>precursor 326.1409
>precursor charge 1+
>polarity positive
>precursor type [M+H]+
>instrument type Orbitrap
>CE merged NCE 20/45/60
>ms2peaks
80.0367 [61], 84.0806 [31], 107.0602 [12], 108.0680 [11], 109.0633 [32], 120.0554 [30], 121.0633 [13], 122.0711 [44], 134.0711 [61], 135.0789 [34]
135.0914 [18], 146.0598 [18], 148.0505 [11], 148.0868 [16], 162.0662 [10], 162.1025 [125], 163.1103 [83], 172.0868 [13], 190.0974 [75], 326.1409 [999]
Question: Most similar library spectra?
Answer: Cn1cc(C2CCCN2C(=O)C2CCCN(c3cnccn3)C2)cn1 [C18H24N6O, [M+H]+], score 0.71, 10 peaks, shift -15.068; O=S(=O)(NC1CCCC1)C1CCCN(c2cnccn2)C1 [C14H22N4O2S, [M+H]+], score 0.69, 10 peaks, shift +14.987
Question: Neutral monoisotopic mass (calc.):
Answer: 325.1339
Question: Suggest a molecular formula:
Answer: C17H16FN5O
Question: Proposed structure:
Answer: c1cccc(-c2noc(-c3cncnc3N3CCCCC3)n2)c1F
